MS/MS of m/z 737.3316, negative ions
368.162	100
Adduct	[2M-H]-
Neutral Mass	369.1689
Formula	C20H23N3O4
Instrument	Bruker timsTOF Pro 2
Collision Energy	40 eV
Ccs	261.6
